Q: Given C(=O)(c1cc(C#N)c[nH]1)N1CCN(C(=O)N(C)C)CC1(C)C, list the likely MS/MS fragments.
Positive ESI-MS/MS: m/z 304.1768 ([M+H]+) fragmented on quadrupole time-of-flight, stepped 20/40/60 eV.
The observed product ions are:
strong (>30%): 304.1772 [C15H22N5O2+] 72.0444 [C3H6NO+] 215.1302 [C12H15N4+] 141.1028 [C7H13N2O+] 162.0670 [C8H8N3O+] 119.0243 [C6H3N2O+]
medium (5-30%): 143.1184 [C7H15N2O+] 98.0965 [C6H12N+] 186.1607 [C9H20N3O+] 91.0290 [C5H3N2+] 169.1346 [C9H17N2O+]
weak (<5%): 99.0555 [C4H7N2O+]
CCS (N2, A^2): 175.4
